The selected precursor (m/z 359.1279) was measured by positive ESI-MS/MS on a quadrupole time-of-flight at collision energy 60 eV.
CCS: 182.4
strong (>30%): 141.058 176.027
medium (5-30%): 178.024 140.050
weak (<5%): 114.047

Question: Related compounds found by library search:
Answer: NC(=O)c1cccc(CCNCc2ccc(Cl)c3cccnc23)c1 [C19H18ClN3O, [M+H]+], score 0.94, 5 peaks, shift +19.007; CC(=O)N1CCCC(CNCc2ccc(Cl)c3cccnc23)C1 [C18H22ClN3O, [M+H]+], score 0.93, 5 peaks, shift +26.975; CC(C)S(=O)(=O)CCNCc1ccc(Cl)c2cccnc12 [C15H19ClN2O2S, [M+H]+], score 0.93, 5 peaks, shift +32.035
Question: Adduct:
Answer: [M+H]+
Question: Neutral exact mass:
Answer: 358.1197
Question: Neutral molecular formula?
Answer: C18H19ClN4O2
Question: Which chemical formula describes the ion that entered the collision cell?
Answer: C18H20ClN4O2+
Question: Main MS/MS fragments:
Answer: 176.027 C10H7ClN+; 141.058 C10H7N+; 140.050 C10H6N+
Question: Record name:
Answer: 7-[(7-chloroquinolin-8-yl)methyl]-2-ethyl-octahydroimidazo[1,5-a]pyrazine-1,3-dione
Question: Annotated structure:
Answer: CCN1C(=O)C2CN(Cc3c(Cl)ccc4cccnc34)CCN2C1=O
